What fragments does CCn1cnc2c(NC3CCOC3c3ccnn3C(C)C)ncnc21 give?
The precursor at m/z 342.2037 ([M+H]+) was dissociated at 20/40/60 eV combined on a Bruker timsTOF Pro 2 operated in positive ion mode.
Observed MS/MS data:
strong (>30%): 282.1471 [C14H16N7+] 324.1940 [C17H22N7+] 342.2042 [C17H24N7O+]
medium (5-30%): 95.0250 [C4H3N2O+] 119.0614 [C7H7N2+] 136.0627 [C5H6N5+] 137.0715 [C7H9N2O+] 144.0564 164.0941 [C7H10N5+] 179.1186 [C10H15N2O+] 232.1203 [C11H14N5O+] 270.1471 [C13H16N7+] 280.1317 [C14H14N7+] 285.1354 [C13H15N7O+] 300.1577 [C14H18N7O+] 312.1938 [C16H22N7+]
